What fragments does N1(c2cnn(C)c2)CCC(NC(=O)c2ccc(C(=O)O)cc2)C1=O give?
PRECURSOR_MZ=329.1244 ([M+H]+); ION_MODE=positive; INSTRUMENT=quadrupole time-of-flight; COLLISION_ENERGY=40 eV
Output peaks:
Peak m/z = 164.0827,149.0247,136.0874,136.0510,121.0294,110.0725,108.0561,95.0612
Relative = 21,100,4,6,27,4,4,4
ann = C8H10N3O+,C8H5O3+,C7H10N3+,C6H6N3O+,C7H5O2+,C5H8N3+,C5H6N3+,C5H7N2+
